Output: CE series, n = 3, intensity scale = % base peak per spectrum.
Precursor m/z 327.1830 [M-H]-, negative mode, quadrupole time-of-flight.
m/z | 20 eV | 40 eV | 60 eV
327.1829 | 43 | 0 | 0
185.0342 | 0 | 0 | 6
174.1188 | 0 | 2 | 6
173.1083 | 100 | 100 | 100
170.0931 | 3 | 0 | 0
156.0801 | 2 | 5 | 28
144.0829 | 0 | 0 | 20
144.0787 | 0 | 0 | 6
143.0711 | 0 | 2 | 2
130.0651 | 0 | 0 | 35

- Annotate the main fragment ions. 173.1083 C11H13N2-; 144.0829 C10H10N-; 130.0651 C9H8N-
- Neutral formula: C18H24N4O2
- 2D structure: CC(=O)N1CCC(NC(=O)NCCc2c[nH]c3cc(C)ccc23)C1
